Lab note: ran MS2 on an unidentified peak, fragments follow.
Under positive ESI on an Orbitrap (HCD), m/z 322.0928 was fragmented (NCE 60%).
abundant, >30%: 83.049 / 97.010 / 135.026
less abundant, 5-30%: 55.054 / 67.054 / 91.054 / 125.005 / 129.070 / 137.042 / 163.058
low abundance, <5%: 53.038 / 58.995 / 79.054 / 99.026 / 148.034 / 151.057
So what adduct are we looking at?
[M+H]+
Elemental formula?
C16H19NO2S2
Please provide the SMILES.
Cc1csc(C(=O)NC(c2cccs2)C2CCOCC2)c1
